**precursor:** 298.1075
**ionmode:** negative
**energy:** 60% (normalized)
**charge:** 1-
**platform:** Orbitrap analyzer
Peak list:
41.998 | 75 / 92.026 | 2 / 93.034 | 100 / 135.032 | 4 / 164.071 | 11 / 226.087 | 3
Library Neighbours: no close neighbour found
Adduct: [M-H]-
Formula: C17H17NO4
Fragments: 226.087 C14H12NO2-, 164.071 C9H10NO2-, 135.032 C7H5NO2-, 93.034 C6H5O-, 41.998 CNO-
Groups: carboxylic acid; amide; benzene ring
Smiles: CCOc1ccc(C(=O)NCc2cccc(C(=O)O)c2)cc1
